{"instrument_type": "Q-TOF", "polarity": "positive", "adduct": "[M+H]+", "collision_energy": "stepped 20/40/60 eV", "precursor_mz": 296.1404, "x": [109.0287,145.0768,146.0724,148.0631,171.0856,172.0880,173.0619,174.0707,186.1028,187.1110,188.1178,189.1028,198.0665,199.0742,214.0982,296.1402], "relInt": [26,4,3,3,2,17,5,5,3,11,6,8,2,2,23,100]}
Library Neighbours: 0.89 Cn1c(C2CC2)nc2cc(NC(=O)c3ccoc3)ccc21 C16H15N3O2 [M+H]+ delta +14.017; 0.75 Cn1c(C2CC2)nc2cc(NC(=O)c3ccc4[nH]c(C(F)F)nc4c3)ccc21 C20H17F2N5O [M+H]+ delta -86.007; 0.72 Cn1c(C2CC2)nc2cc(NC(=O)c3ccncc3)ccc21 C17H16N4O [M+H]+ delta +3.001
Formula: C17H17N3O2
Name: N-(2-cyclopropyl-1-methyl-1H-1,3-benzodiazol-5-yl)-2-methylfuran-3-carboxamide
Smiles: Cc1occc1C(=O)Nc1ccc2c(c1)nc(C1CC1)n2C
